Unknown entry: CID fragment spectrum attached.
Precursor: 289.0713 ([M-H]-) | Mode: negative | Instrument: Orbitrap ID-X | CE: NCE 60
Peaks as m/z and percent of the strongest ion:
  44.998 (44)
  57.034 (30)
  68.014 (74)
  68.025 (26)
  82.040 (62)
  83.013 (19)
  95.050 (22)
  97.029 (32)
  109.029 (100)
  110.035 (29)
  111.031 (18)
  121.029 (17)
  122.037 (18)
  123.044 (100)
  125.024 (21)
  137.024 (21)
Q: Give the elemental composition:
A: C15H14O6
Q: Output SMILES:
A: Oc1cc(O)c2c(c1)OC(c1ccc(O)c(O)c1)C(O)C2
Q: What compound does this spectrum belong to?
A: (+)-catechin
Q: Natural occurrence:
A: Camellia sinensis, Vitis vinifera, Malus pumila and 507 more
